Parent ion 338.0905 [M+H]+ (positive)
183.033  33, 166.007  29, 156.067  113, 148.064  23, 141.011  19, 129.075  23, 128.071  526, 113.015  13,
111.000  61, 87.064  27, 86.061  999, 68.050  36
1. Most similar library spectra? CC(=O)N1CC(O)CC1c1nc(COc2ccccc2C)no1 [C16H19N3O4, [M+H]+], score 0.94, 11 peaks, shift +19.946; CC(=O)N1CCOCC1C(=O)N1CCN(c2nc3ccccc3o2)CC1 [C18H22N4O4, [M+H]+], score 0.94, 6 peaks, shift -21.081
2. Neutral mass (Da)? 337.0829
3. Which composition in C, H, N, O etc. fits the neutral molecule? C15H16ClN3O4
4. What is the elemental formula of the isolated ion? C15H17ClN3O4+
5. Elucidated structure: CC(=O)N1CC(O)CC1c1nc(COc2ccc(Cl)cc2)no1
6. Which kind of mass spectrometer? Bruker timsTOF Pro 2
7. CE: stepped 20/40/60 eV
8. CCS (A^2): 243.7
